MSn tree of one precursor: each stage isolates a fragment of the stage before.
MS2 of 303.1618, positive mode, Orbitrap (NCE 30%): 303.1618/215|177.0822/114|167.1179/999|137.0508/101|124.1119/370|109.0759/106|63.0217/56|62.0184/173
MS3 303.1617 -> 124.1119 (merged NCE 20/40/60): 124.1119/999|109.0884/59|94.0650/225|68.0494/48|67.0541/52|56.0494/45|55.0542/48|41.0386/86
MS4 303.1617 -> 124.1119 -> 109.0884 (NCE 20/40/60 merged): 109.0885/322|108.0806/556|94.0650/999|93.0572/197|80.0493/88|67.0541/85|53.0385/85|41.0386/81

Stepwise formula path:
C16H20FN4O+ -(C8H6FN3O)-> C8H14N+ -(CH3)-> C7H11N+
Precursor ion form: [M+H]+. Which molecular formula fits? C16H19FN4O. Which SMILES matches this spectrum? CC1CN(C2CC2)CC1NC(=O)c1ncc2c(F)cccn12.
